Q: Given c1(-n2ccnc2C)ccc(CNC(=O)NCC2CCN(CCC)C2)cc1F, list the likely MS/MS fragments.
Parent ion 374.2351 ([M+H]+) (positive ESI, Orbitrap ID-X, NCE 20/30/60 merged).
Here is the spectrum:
Intense (30-100%): m/z 143.154 [C8H19N2+]	169.134 [C9H17N2O+]	232.088 [C12H11FN3O+]	374.235 [C20H29FN5O+]
Moderate (5-30%): m/z 82.065 [C5H8N+]	84.081 [C5H10N+]	124.112 [C8H14N+]	126.128 [C8H16N+]	127.087 [C6H11N2O+]	148.056	162.072	190.090 [C11H11FN2+]	206.109 [C11H13FN3+]
Faint (0-5%): m/z 55.054 [C4H7+]	56.050 [C3H6N+]	72.081 [C4H10N+]
